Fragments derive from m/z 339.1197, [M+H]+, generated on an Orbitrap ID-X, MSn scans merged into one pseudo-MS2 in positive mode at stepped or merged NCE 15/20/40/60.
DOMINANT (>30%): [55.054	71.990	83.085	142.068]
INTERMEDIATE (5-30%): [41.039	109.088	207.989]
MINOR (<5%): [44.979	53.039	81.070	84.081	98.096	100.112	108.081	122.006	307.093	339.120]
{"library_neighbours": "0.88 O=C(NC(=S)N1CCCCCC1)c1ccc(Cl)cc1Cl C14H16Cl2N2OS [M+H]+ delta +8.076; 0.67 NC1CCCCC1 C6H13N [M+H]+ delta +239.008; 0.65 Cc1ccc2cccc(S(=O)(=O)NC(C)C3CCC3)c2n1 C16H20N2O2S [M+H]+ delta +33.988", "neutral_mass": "338.1123", "candidate_formulas": "C14H16F2N6S (-0.3 ppm), C16H22N2O2S2 (+0.5 ppm), C11H15ClN10O (+1.6 ppm), C10H20Cl2N8O (-3.8 ppm); 40 CHNOPSFCl formulas within 5 ppm", "formula": "C16H22N2O2S2", "fragments": "207.989 C9H6NOS2+; 142.068 C7H12NS+; 83.085 C6H11+; 71.990 C2H2NS+; 55.054 C4H7+", "groups": "ester; methoxy; piperidine; thiophene", "smiles": "COC(=O)c1c(NC(=S)N2CCCC(C)C2)sc2c1CCC2"}
